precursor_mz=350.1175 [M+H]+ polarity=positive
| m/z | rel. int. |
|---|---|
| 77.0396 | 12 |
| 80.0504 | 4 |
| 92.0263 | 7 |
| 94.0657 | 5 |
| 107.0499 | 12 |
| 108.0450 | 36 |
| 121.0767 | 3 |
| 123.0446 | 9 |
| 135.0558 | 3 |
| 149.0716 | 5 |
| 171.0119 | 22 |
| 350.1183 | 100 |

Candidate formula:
C16H19N3O4S
Can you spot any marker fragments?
77.0396 = phenyl
What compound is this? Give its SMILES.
COc1ccc(S(=O)(=O)N2CC(NC(=O)c3cccn3C)C2)cc1
MS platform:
Bruker timsTOF Pro 2
Energy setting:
20/40/60 eV combined
CCS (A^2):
179.3
